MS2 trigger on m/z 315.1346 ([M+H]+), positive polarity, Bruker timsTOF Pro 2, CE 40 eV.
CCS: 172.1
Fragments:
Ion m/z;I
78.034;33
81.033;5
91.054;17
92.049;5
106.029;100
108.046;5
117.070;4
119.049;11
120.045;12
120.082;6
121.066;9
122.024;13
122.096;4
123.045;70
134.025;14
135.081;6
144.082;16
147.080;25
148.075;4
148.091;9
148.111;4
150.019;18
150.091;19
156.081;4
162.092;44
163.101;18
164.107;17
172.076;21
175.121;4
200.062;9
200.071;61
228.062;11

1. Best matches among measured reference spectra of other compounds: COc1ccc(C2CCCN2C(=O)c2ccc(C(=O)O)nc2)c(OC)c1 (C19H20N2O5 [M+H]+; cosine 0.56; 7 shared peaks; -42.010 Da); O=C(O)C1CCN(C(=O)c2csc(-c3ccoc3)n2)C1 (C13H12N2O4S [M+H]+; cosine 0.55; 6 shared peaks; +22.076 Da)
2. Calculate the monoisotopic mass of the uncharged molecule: 314.1267
3. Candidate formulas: C17H18N2O4 (+2.1 ppm), C11H27N2O2PS2 (+6.9 ppm), C17H21ClF2O (+7.7 ppm); 48 CHNOPSFCl formulas within 10 ppm
4. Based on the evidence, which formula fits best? C17H18N2O4
5. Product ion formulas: 162.092 C10H12NO+; 106.029 C6H4NO+; 78.034 C5H4N+
6. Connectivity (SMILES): c1cc(CC)oc1C1CCCN1C(=O)c1ccc(C(=O)O)nc1
